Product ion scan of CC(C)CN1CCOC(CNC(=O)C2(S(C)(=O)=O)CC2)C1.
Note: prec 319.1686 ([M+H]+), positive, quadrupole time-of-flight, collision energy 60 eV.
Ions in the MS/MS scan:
Abundant, 30-100%: 78.986; 80.051; 82.066; 100.076; 147.012 | Less abundant, 5-30%: 62.991; 68.026; 72.082; 74.061; 85.029; 88.077; 98.061; 100.113; 156.139 | Low abundance, 0-5%: 67.042; 69.035; 70.066; 94.065; 96.082; 130.124
Ion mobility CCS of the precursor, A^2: 172.9
